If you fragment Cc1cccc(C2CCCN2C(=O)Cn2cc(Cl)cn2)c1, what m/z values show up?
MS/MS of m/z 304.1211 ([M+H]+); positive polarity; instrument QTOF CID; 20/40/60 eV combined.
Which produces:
moz = 91.056 | ab = 9
moz = 105.071 | ab = 38
moz = 115.007 | ab = 31
moz = 115.055 | ab = 14
moz = 117.071 | ab = 14
moz = 128.063 | ab = 9
moz = 129.071 | ab = 16
moz = 130.079 | ab = 29
moz = 143.086 | ab = 6
moz = 145.102 | ab = 100
moz = 172.028 | ab = 21
moz = 304.121 | ab = 65
Collision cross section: 169.8
